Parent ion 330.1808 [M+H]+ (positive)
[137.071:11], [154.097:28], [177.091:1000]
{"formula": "C18H23N3O3", "precursor_ion": "C18H24N3O3+", "smiles": "COc1cc2c(cc1OC)C(NC(=O)CCCn1cccn1)CC2", "instrument": "Orbitrap ID-X", "collision_energy": "NCE 20"}
